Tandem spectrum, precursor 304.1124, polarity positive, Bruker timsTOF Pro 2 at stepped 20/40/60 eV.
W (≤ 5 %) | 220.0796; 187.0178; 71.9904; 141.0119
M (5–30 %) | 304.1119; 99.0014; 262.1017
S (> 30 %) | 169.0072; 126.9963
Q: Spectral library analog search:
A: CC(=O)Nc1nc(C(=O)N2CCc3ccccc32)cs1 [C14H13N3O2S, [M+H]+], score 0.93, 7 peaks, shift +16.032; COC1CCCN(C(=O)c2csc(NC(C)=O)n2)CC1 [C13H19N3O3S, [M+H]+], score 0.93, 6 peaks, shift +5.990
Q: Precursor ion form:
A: [M+H]+
Q: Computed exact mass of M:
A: 303.1041
Q: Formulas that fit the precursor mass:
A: C9H23Cl2N5S (0.0 ppm), C15H17N3O2S (+3.2 ppm), C10H23FNO4PS (-6.0 ppm), C8H14FN9OS (+8.3 ppm); 45 CHNOPSFCl formulas within 10 ppm
Q: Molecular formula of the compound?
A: C15H17N3O2S
Q: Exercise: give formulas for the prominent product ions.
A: 262.1017 C13H16N3OS+; 169.0072 C6H5N2O2S+; 126.9963 C4H3N2OS+; 99.0014 C3H3N2S+
Q: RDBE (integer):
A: 9
Q: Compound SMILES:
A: CC(=O)Nc1nc(C(=O)N(C)c2cc(C)cc(C)c2)cs1
